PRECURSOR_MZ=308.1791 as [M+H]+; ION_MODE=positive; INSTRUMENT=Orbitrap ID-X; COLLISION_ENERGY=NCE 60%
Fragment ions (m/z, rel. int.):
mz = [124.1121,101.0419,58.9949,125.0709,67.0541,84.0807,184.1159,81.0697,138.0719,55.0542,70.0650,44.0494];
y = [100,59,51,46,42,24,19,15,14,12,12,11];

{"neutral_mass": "307.1718", "precursor_ion": "C16H26N3OS+", "fragments": "125.0709 C6H9N2O+, 124.1121 C8H14N+, 101.0419 C5H9S+, 67.0541 C5H7+, 58.9949 C2H3S+", "diagnostic_ions": "84.0807 = tetrahydropyridinium (piperidine type)", "formula": "C16H25N3OS", "rdbe": "6", "groups": "tertiary amine, thioether, piperidine, pyrimidine", "smiles": "CCc1cnc(OC2CCN(C3CCSCC3)CC2)nc1", "name": "5-ethyl-2-{[1-(thian-4-yl)piperidin-4-yl]oxy}pyrimidine"}
